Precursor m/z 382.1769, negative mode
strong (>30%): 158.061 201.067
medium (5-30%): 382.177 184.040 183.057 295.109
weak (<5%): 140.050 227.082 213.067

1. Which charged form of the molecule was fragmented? [M-H]-
2. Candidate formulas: C21H25N3O4 (-0.9 ppm), C14H25N9O2S (-2.7 ppm), C11H23F6N7O (-6.9 ppm); 68 CHNOPSFCl formulas within 10 ppm
3. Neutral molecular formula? C21H25N3O4
4. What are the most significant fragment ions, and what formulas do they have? 295.109 C17H15N2O3-; 201.067 C11H9N2O2-; 184.040 C11H6NO2-; 183.057 C11H7N2O-; 158.061 C10H8NO-; 140.050 C10H6N-
5. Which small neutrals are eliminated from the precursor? C4H9NO (morpholine) to 295.109
6. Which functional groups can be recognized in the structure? amide; benzene ring; pyridine; piperidine; morpholine
7. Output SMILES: Cc1c(C(=O)N2CCCC(C(=O)N3CCOCC3)C2)c(O)nc2ccccc12
8. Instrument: Bruker timsTOF Pro 2
9. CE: 40 eV
10. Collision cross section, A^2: 189.0
